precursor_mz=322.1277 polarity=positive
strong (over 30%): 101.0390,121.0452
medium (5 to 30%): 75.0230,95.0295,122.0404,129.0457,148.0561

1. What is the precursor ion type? [M+H]+
2. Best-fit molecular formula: C17H20FNO2S
3. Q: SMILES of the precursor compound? C1(CS(=O)Cc2coc(-c3ccc(F)cc3)n2)CCCCC1
4. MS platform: Bruker timsTOF Pro 2
5. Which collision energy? 60 eV
6. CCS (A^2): 177.2
